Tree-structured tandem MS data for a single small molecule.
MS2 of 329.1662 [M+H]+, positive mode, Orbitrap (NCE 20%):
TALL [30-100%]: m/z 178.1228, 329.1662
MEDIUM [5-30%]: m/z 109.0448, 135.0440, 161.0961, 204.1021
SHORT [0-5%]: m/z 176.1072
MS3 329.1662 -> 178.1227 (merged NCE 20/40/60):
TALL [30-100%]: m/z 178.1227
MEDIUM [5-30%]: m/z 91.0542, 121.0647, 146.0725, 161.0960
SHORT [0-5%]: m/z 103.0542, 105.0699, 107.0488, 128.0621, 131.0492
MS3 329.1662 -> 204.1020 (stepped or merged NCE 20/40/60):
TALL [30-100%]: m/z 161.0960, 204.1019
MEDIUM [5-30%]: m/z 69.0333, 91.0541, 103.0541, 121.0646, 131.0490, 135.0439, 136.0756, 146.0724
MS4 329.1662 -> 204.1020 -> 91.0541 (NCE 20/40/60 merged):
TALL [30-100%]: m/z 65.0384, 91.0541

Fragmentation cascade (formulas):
C19H22FN2O2+ -(C8H6FNO)-> C11H16NO+
C19H22FN2O2+ -(C7H8FN)-> C12H14NO2+ -(C5H7NO2)-> C7H7+
1. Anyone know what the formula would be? C19H21FN2O2
2. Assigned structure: COc1ccc(C2CCN(C(=O)NCc3ccc(F)cc3)C2)cc1
